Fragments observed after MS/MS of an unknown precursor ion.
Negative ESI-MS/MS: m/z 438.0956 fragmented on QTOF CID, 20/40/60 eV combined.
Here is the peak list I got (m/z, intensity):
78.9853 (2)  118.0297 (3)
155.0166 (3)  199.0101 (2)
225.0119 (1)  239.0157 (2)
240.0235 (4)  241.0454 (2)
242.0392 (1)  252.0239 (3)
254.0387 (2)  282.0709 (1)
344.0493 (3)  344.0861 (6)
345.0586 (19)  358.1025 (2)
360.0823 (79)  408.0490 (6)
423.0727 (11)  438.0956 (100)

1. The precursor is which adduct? [M-H]-
2. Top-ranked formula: C22H21N3O3S2
3. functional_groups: methoxy; aniline nitrogen; benzene ring; thiophene; pyrimidine
4. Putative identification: N-[1-(4-methanesulfonylphenyl)ethyl]-5-(4-methoxyphenyl)thieno[2,3-d]pyrimidin-4-amine
5. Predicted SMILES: COc1ccc(-c2csc3ncnc(NC(C)c4ccc(S(C)(=O)=O)cc4)c23)cc1
